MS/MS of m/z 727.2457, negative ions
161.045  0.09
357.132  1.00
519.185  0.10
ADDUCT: [M+HCOO]-
NEUTRAL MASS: 682.2473
FORMULA: C32H42O16
FRAGMENTS: 519.185 C26H31O11-, 161.045 C6H9O5-
RDBE: 12
NP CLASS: Shikimates and Phenylpropanoids > Lignans > Furofuranoid lignans
SMILES: COc1cc(C2OCC3C(c4ccc(OC5OC(CO)C(O)C(O)C5O)c(OC)c4)OCC23)ccc1OC1OC(CO)C(O)C(O)C1O
NAME: Pinoresinol diglucoside
REPORTED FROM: Eucommia ulmoides, Sedum sarmentosum and 1 more
INSTRUMENT: Orbitrap ID-X
COLLISION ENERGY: NCE 20%
